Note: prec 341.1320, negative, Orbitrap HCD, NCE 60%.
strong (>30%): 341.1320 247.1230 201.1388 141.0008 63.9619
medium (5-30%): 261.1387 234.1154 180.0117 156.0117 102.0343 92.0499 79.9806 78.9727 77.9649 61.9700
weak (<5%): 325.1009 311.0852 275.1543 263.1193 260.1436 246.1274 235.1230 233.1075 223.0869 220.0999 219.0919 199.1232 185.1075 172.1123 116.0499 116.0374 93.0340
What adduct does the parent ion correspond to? [M-H]-
Based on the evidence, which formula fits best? C19H22N2O2S
Assigned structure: CC(C)c1cccc(C(C)C)c1NC1=NS(=O)(=O)c2ccccc21
